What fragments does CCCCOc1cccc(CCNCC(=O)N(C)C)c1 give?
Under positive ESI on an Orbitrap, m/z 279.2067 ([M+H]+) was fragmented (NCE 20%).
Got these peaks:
-----
206.1542 = 100 (C13H20NO+)
279.2072 = 49 (C16H27N2O2+)
177.1276 = 14 (C12H17O+)
115.0866 = 14 (C5H11N2O+)
121.0648 = 10 (C8H9O+)
46.0652 = 8 (C2H8N+)
103.0866 = 5 (C4H11N2O+)
-----
